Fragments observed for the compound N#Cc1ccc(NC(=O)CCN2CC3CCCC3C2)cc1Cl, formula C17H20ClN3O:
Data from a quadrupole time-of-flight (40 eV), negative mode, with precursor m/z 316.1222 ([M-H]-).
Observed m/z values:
116.0287	3
151.0064	93	C7H4ClN2-
151.9921	8	C7H3ClNO-
176.9846	6	C8H2ClN2O-
190.9895	4
191.0004	3	C9H4ClN2O-
205.0203	2
316.1213	100	C17H19ClN3O-
CCS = 188.3
